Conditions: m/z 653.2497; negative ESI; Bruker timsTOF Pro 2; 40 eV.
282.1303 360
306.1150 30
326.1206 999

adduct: [2M-H]-
neutral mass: 327.1282
formula: C16H19F2NO4
fragments: 326.1206 C16H18F2NO4-; 306.1150 C16H17FNO4-
smiles: COCc1cc(NC(=O)C2CCC(F)(F)CC2)cc(C(=O)O)c1
